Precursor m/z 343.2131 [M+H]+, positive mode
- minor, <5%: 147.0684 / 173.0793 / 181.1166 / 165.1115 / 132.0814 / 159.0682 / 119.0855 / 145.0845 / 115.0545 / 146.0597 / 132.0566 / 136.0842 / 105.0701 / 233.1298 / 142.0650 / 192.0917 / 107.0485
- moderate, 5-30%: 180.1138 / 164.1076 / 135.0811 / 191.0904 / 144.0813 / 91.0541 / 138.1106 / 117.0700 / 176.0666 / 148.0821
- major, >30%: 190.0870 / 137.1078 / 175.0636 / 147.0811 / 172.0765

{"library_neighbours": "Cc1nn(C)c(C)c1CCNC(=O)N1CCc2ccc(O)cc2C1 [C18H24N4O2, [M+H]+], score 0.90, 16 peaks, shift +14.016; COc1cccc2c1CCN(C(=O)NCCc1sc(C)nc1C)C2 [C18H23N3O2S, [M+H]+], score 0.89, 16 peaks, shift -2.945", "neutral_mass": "342.2056", "formula": "C19H26N4O2", "groups": "methoxy, urea, benzene ring, pyrazole", "smiles": "COc1cccc2c1CCN(C(=O)NCCc1c(C)nn(C)c1C)C2", "instrument": "Bruker timsTOF Pro 2", "collision_energy": "40 eV", "ccs": "169.9"}
